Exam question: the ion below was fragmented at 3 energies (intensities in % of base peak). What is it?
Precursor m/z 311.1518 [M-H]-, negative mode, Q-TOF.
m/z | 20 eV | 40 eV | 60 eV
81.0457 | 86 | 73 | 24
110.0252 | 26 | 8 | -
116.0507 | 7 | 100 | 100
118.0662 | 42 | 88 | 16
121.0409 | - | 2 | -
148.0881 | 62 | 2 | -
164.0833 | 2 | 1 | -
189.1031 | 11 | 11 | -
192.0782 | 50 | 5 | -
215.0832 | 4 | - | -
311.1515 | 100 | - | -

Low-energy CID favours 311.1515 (C17H19N4O2-), whereas high-energy CID favours 116.0507 (C8H6N-).
Which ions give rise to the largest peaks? 192.0782 C9H10N3O2-; 189.1031 C11H13N2O-; 148.0881 C8H10N3-; 118.0662 C8H8N-; 116.0507 C8H6N-; 110.0252 C5H4NO2-; 81.0457 C4H5N2-
What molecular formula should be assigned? C17H20N4O2
Annotation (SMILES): Cc1nccn1CC(=O)NC(C)C(=O)N1CCc2ccccc21
